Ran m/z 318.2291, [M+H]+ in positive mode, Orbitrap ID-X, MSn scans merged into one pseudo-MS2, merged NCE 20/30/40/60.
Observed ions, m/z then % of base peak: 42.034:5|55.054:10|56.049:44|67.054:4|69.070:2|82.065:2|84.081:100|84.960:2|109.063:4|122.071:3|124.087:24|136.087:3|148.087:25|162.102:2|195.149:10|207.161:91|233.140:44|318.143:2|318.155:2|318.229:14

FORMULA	C17H27N5O
SMILES	C1CCC(NC(=O)N2CCCC(N(C)c3ncc(C)cn3)C2)C1
